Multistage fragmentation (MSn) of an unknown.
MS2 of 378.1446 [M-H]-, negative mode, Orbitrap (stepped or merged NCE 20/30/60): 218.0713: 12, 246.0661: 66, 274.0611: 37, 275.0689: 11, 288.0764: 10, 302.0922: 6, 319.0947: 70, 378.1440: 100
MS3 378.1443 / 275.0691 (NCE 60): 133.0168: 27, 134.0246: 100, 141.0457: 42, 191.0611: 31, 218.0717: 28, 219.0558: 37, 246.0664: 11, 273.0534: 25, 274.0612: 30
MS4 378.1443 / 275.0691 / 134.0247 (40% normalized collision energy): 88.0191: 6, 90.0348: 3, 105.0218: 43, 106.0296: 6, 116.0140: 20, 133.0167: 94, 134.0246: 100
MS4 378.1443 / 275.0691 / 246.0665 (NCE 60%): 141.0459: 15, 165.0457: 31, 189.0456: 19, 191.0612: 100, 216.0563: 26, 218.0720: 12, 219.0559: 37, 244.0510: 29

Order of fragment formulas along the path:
C21H20N3O4-, minus C5H11O2 gives C16H9N3O2-, minus CHO gives C15H8N3O-
FORMULA: C21H21N3O4
CLASS: Benzodiazines
SMILES: C#Cc1cccc(Nc2ncnc3cc(OCCOC)c(OCCO)cc23)c1
